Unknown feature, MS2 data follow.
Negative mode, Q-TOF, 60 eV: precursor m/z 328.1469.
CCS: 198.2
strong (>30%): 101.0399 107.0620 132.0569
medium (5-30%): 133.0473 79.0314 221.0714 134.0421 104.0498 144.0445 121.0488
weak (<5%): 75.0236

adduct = [M-H]-
neutral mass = 329.1540
precursor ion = C18H19FN3O2-
fragments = 132.0569 C7H6N3-, 107.0620 C6H7N2-, 101.0399 C8H5-
formula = C18H20FN3O2
rdbe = 10
groups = amide; benzene ring; pyrazole; aryl fluoride
smiles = CC1Cc2c(C(=O)N3CCc4cccc(F)c4C3)n[nH]c2C(C)O1
